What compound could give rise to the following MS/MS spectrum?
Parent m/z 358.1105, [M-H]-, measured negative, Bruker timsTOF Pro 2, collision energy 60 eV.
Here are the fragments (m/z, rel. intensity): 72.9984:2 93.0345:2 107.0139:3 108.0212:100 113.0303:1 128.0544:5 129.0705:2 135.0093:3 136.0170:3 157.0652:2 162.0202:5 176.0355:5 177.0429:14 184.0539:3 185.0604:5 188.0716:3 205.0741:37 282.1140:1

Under [M-H]-, neutral M equals 358.1105 + 1.0073 = 359.1178 Da.
Against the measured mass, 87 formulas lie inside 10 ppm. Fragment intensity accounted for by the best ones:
C12H18FN7O3S +0.5 ppm, 100%
C13H22N5O3PS -0.9 ppm, 100%
C14H22ClN5O2S -1.4 ppm, 100%
C15H17N7O2S +3.7 ppm, 100%
C19H21NO4S -3.8 ppm, 100%
Equal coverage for C19H21NO4S and C15H17N7O2S in the MS/MS; the formula we report is C19H21NO4S (-3.8 ppm, RDBE 10).
My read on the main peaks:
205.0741 C11H11NO3-, loss of C8H9OS
177.0429 C9H7NO3-, loss of C10H13OS
176.0355 C9H6NO3-, loss of C10H14OS
162.0202 C8H4NO3-, loss of C11H16OS
108.0212 C6H4O2-, loss of C13H16NO2S
Parts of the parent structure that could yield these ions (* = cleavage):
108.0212 *Oc1ccc(O)c(*)c1
Everything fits 4-(2-hydroxy-5-phenoxybenzoyl)-2,2-dimethyl-1lambda4-thiomorpholin-1-one, C19H21NO4S, SMILES CC1(C)CN(C(=O)c2cc(Oc3ccccc3)ccc2O)CCS1=O.
Similar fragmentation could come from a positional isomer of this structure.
